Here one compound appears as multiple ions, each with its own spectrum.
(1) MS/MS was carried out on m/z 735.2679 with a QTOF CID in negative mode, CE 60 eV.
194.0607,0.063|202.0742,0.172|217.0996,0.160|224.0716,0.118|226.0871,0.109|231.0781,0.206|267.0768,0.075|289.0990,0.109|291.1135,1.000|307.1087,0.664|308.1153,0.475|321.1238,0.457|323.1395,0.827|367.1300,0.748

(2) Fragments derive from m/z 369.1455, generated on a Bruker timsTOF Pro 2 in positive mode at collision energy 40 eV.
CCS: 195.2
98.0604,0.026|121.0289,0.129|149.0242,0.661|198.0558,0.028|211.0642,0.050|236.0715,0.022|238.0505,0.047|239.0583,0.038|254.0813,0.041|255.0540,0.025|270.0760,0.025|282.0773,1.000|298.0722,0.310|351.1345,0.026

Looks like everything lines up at 368.1376 from 735.2679 as [2M-H]-, 368.1382 from 369.1455 as [M+H]+ neutral.
1. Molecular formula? C20H20N2O5
2. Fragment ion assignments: from the [M+H]+ precursor, 298.0722 C16H12NO5+, 282.0773 C16H12NO4+, 211.0642 C13H9NO2+, 149.0242 C8H5O3+, 121.0289 C7H5O2+
3. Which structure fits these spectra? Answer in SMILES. COc1ccc(C(=O)N2CCCC2)cc1NC(=O)c1cccc(C(=O)O)c1
